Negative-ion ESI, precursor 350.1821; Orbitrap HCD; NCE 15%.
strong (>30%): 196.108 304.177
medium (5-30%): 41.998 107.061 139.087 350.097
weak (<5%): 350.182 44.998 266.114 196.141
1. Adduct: [M+HCOO]-
2. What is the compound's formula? C15H23N5O2
3. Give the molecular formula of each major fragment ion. 304.177 C15H22N5O2-; 196.108 C9H14N3O2-; 139.087 C7H11N2O-; 107.061 C6H7N2-; 41.998 CNO-
4. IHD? 7
5. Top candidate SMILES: C1CN(CC(=O)NC)CCC1NC(=O)Nc1ccnc(C)c1
